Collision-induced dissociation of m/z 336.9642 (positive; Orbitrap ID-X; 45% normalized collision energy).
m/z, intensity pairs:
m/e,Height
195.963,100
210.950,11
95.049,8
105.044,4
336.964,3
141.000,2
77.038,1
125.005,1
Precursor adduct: [M+H]+. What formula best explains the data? C13H9BrN2O2S. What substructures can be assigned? benzene ring; pyridine; aryl bromide. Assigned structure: c1nc2c(ccn2S(=O)(=O)c2ccccc2)cc1Br.
